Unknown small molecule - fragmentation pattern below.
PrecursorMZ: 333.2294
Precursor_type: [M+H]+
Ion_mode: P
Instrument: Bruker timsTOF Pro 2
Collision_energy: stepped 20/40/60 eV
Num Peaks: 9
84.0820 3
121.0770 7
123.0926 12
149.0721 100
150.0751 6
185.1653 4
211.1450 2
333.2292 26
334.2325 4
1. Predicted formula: C18H28N4O2
2. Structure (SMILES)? Cc1ccc(NC(=O)NC2CCN(C(=O)CC(C)C)CC2)c(C)n1
